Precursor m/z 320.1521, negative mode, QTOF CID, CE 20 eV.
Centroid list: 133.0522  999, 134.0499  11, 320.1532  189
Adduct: [M-H]-
Formula: C18H19N5O
Fragments: 133.0522 C6H5N4-
Groups: urea, benzene ring, pyridine
Smiles: CC1CC1C(NC(=O)Nc1nnc2ccccn12)c1ccccc1
